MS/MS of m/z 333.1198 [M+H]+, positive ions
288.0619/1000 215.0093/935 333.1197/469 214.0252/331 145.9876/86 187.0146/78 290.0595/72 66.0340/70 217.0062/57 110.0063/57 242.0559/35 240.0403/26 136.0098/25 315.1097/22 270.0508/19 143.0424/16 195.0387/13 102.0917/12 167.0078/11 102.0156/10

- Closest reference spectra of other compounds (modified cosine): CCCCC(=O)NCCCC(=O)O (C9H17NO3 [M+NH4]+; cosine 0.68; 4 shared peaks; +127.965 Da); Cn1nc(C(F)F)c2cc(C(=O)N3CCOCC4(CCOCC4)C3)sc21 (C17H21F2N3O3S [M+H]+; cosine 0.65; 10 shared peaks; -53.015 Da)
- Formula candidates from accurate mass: C10H19F3N4O3S (-1.4 ppm), C13H18F2N4O2S (+2.0 ppm), C12H23ClF2N2O2S (-3.5 ppm), C11H20F3N2O4P (+3.7 ppm), C14H20O9 (+5.4 ppm); 73 CHNOPSFCl formulas within 10 ppm
- Which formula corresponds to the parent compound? C13H18F2N4O2S
- Which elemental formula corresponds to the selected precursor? C13H19F2N4O2S+
- Key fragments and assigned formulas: 288.0619 C11H12F2N3O2S+; 215.0093 C8H5F2N2OS+; 214.0252 C8H6F2N3S+; 187.0146 C7H5F2N2S+; 66.0340 C4H4N+
- Inferred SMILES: OCC(CN(C)C)NC(=O)c1cc2c(C(F)F)nn(C)c2s1
- Instrument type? Bruker timsTOF Pro 2
- Which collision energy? 20/40/60 eV combined
- Collision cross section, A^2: 179.9
